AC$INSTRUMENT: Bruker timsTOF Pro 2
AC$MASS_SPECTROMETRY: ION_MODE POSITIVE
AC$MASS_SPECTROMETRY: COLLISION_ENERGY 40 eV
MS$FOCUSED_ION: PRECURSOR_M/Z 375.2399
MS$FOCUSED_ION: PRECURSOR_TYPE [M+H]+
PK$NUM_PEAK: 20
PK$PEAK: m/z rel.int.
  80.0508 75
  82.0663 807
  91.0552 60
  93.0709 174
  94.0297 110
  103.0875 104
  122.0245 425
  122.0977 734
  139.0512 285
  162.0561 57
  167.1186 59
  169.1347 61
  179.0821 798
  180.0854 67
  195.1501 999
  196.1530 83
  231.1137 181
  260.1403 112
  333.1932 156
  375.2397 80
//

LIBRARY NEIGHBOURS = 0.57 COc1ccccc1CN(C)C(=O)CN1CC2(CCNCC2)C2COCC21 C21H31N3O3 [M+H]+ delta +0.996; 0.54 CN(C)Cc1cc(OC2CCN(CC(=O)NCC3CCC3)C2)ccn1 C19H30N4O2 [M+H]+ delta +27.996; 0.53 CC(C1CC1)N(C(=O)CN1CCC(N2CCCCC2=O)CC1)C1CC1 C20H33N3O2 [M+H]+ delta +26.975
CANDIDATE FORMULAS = C20H30N4O3 (+2.2 ppm), C17H34ClF3N2O (+3.9 ppm), C20H30F4N2 (-5.0 ppm), C17H34N4O3S (-6.8 ppm), C17H31F5N2O (-8.1 ppm); 33 CHNOPSFCl formulas within 10 ppm
FORMULA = C20H30N4O3
SMILES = CC(C)Oc1cccc(C(=O)NC2CC3CCC(C2)N3CC(=O)N(C)C)n1
NAME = N-{8-[(dimethylcarbamoyl)methyl]-8-azabicyclo[3.2.1]octan-3-yl}-6-(propan-2-yloxy)pyridine-2-carboxamide
